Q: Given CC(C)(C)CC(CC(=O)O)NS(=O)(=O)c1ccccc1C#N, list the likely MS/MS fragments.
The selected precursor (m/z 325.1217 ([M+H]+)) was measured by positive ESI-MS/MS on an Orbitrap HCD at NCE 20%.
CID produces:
55.054 2
57.070 22
69.034 6
97.101 34
125.096 100
143.107 6
183.023 13
209.039 6
307.112 95
325.122 21
